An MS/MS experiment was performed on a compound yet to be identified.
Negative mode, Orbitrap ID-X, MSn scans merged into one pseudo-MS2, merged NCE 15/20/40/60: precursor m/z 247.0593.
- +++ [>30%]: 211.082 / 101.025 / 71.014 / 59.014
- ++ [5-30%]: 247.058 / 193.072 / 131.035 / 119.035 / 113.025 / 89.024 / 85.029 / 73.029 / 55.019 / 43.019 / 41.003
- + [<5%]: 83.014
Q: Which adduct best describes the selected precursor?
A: [M+Cl]-
Q: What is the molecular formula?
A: C7H16O7
Q: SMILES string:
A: OCC(O)C(O)C(O)C(O)C(O)CO
Q: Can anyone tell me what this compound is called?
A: Perseitol
Q: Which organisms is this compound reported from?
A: Scurrula fusca
